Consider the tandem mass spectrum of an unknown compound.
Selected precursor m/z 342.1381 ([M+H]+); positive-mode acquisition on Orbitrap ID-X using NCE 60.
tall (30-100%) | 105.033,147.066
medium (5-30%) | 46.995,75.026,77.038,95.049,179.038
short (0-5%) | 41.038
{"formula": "C17H19N5OS", "groups": "amide; thioether; benzene ring", "smiles": "CC(C)Sc1ccc2nnc(CCNC(=O)c3ccccc3)n2n1"}
